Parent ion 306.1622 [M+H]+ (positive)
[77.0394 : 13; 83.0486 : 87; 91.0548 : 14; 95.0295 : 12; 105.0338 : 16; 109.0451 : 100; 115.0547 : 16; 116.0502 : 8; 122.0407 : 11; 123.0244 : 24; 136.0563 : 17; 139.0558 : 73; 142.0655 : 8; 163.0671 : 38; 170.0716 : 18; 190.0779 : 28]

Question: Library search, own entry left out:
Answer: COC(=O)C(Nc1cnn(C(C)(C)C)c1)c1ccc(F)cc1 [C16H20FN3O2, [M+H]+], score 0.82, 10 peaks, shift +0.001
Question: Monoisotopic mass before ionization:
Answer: 305.1540
Question: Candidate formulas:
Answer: C13H21F2N3O3 (-0.6 ppm), C16H20FN3O2 (+3.2 ppm), C16H23N3OS (-4.1 ppm); 22 CHNOPSFCl formulas within 10 ppm
Question: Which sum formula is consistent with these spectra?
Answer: C16H20FN3O2
Question: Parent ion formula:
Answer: C16H21FN3O2+
Question: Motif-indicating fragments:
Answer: 109.0451 = fluorobenzyl
Question: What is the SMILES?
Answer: COC(=O)C(Nc1cnn(C(C)(C)C)c1)c1ccccc1F
Question: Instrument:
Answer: Bruker timsTOF Pro 2
Question: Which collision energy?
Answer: 60 eV
Question: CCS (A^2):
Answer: 172.7
